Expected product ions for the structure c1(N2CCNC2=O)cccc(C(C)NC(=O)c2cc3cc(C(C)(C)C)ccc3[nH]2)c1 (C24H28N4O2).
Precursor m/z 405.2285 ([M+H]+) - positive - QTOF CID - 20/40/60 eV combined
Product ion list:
HIGH (above 30% of base peak): 189.103 [C11H13N2O+]. MID (5-30%): 118.065 [C8H8N+] 146.097 [C10H12N+]. LOW (below 5%): 91.055 [C7H7+] 117.060 119.073 [C8H9N+] 131.073 [C9H9N+] 132.081 [C9H10N+] 133.089 [C9H11N+] 144.081 [C10H10N+] 200.107 [C13H14NO+] 388.203 [C24H26N3O2+].
Ion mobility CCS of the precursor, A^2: 210.4
